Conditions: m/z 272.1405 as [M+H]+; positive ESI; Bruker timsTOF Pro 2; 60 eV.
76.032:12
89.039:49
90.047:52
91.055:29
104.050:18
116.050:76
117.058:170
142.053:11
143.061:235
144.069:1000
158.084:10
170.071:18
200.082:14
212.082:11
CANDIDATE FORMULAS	C8H17N9S (+1.7 ppm), C15H17N3O2 (+4.2 ppm), C12H21N3O2S (-8.2 ppm), C8H14FN9O (+9.9 ppm); 19 CHNOPSFCl formulas within 10 ppm
FORMULA	C15H17N3O2
FRAGMENTS	144.069 C9H8N2+; 143.061 C9H7N2+; 117.058 C8H7N+
GROUPS	amide, benzene ring, imidazole
SMILES	C1COC(CNC(=O)c2ccc(-n3ccnc3)cc2)C1
